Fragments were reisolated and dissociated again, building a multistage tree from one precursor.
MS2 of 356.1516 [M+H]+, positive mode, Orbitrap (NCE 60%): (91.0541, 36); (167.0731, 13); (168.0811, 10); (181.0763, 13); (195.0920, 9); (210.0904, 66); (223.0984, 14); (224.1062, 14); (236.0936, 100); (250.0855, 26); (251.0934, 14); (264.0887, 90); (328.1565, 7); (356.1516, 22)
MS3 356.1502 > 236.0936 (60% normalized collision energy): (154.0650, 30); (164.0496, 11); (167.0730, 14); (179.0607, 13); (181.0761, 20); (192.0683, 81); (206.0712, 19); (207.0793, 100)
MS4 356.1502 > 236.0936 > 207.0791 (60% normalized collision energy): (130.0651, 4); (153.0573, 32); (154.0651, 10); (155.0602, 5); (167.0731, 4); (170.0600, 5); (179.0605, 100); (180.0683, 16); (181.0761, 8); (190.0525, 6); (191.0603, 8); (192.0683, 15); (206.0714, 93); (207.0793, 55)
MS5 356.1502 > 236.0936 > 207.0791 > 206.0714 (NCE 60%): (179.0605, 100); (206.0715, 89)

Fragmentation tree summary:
C21H18N5O+ -(C8H8O)-> C13H10N5+ -(HN2)-> C13H9N3+ -(H)-> C13H8N3+
1. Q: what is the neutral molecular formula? C21H17N5O
2. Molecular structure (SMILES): O=C1Nc2cc3[nH]nc(-c4ccncc4)c3cc2CN1Cc1ccccc1
